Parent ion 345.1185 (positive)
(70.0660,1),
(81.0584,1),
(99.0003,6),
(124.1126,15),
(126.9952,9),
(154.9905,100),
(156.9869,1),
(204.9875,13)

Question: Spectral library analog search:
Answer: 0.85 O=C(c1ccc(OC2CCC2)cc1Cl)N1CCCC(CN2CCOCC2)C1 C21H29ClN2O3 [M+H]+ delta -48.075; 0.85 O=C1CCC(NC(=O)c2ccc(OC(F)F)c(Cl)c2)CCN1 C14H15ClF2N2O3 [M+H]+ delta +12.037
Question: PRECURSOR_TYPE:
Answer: [M+H]+
Question: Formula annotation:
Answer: C16H19ClF2N2O2
Question: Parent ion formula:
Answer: C16H20ClF2N2O2+
Question: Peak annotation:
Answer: 204.9875 C8H4ClF2O2+, 154.9905 C7H4ClO2+, 124.1126 C8H14N+
Question: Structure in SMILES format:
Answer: O=C(NC1CC(N2CCCC2)C1)c1ccc(OC(F)F)c(Cl)c1
Question: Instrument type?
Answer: Bruker timsTOF Pro 2
Question: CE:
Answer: 60 eV
Question: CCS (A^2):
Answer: 182.4
